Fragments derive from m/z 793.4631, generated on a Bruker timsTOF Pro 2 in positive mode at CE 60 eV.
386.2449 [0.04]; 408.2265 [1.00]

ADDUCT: [2M+Na]+
FORMULA: C22H31N3O3
PRECURSOR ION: C44H62N6NaO6+
FRAGMENTS: 408.2265 C22H31N3NaO3+
SMILES: CC(C)(C)C(=O)N1CCCC(C(=O)N2CCNC(=O)CC2c2ccccc2)C1
